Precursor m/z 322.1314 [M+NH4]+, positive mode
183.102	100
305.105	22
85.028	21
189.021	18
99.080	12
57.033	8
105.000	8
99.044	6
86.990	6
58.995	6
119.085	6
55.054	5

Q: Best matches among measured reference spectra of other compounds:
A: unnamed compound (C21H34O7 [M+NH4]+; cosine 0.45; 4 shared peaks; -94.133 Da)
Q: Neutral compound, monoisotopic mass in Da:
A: 304.0981
Q: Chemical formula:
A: C13H20O6S
Q: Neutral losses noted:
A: H3N (ammonia from the adduct) to 305.105
Q: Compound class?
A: Fatty Acyls / Fatty acids and conjugates
Q: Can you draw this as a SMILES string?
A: CC1CCC(=O)CC(SCC(O)C(=O)O)CCC(=O)O1
Q: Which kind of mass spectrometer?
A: Orbitrap ID-X
Q: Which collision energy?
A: merged NCE 15/20/60
